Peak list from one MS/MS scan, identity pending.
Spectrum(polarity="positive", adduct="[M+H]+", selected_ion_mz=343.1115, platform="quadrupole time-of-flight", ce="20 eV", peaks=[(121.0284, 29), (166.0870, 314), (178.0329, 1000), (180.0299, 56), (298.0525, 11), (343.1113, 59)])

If [M+H]+ is correct, the neutral compound is 343.1115 - 1.0073 = 342.1042 Da.
Of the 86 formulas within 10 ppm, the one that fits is C18H18N2O3S (+1.2 ppm, RDBE 11).
Sub-formulas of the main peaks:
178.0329 C9H8NOS+, loss of C9H11NO2
166.0870 C9H12NO2+, loss of C9H7NOS
Substructure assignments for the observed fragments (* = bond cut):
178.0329 *Cc1nc(-c2ccsc2)oc1C
166.0870 *Oc1ccc(C(=O)N(C)C)cc1
Match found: C18H18N2O3S / Cc1oc(-c2ccsc2)nc1COc1ccc(C(=O)N(C)C)cc1
